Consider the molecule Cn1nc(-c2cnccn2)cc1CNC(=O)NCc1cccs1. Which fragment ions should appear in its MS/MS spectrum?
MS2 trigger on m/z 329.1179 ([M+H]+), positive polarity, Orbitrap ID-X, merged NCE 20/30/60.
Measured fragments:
97.0105|999;216.0880|879;329.1174|654;161.0820|524;173.0821|510;245.1143|420;131.0603|324;56.0131|78;185.0822|34;269.0857|27;118.0524|25;53.0386|24
